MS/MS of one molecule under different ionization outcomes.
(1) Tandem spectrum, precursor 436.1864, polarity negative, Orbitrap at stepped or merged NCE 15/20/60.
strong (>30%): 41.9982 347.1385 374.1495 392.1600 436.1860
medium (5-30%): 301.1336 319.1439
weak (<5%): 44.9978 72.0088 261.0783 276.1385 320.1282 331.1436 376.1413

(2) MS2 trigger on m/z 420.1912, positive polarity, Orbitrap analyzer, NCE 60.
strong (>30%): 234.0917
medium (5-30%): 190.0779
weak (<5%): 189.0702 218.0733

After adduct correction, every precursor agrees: 437.1937 from 436.1864 as [M-H]-, 437.1945 from 420.1912 as [M+H-H2O]+.
So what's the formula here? C24H27N3O5. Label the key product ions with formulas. from the [M-H]- precursor, 392.1600 C22H22N3O4-; 374.1495 C22H20N3O3-; 347.1385 C21H19N2O3-; 319.1439 C20H19N2O2-; 41.9982 CNO-. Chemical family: Benzene and substituted derivatives / Benzoic acids and derivatives. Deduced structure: c1(CN2CCOCC2)ccc(C#Cc2ccc(C(=O)NC(C(=O)NO)C(C)O)cc2)cc1.
